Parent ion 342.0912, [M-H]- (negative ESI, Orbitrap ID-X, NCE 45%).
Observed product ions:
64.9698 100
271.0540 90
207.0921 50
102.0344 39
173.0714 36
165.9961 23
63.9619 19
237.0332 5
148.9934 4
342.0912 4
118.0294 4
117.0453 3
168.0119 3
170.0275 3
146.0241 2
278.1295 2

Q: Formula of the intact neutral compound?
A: C17H17N3O3S
Q: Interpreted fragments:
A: 237.0332 C10H9N2O3S-, 173.0714 C10H9N2O-, 165.9961 C7H4NO2S-, 64.9698 HO2S-, 63.9619 O2S-
Q: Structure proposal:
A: CCc1nnc(-c2cccc(S(=O)(=O)NCc3ccccc3)c2)o1
